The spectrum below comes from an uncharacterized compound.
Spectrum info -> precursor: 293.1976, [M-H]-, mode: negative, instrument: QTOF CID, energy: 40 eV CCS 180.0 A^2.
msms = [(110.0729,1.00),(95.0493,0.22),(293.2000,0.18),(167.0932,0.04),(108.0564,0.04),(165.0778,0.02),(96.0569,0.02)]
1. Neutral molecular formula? C15H26N4O2
2. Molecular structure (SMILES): CC1(C)CC(NCC(=O)Nc2cc(C)nn2C)C(C)(C)O1
